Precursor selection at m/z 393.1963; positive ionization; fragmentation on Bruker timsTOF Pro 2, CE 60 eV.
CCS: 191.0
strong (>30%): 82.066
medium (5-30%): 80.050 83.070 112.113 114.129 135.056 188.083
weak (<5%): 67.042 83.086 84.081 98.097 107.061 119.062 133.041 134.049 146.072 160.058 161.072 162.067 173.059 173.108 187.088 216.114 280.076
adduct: [M+H]+
precursor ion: C19H29N4O3S+
formula: C19H28N4O3S
rdbe: 8
smiles: CC1CC(C)CN(S(=O)(=O)N2CCC(n3c(=O)[nH]c4ccccc43)CC2)C1
